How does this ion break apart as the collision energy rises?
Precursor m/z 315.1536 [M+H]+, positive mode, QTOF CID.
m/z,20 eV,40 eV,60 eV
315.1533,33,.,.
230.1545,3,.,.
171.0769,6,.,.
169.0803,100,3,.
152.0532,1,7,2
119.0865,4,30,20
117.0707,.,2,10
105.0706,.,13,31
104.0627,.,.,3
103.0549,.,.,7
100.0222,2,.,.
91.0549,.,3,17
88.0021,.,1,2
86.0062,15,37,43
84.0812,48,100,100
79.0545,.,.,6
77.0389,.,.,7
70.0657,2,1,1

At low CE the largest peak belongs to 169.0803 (C8H13N2S+); by high CE, 84.0812 (C5H10N+) is largest.
- Main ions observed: 169.0803 C8H13N2S+, 119.0865 C9H11+, 105.0706 C8H9+, 91.0549 C7H7+, 86.0062 C3H4NS+, 84.0812 C5H10N+
- Suggest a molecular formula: C18H22N2OS
- What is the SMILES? Cc1cccc(CCC(=O)N2CCCCC2c2nccs2)c1
- Exam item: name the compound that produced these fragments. 3-(3-methylphenyl)-1-[2-(1,3-thiazol-2-yl)piperidin-1-yl]propan-1-one
